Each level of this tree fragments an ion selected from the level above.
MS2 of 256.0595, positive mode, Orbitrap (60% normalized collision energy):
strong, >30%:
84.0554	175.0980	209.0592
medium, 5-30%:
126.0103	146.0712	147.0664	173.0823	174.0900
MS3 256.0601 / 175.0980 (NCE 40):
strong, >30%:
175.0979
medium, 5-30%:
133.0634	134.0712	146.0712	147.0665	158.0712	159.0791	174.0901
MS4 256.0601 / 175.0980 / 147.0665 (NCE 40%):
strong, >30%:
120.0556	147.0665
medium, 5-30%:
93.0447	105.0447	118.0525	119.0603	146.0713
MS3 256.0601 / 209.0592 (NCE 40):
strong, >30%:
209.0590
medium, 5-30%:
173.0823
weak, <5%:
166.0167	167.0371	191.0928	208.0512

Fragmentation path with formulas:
C9H11ClN5O2+, minus ClNO2 gives C9H11N4+, minus C2H4 gives C7H7N4+
C9H11ClN5O2+, minus HNO2 gives C9H10ClN4+
Ion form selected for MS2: [M+H]+. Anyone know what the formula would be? C9H10ClN5O2. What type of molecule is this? Organic nitrogen compounds > Organonitrogen compounds > Guanidines. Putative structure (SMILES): [N+](=O)([O-])NC1=NCCN1Cc1ccc(Cl)nc1. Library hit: Imidacloprid.
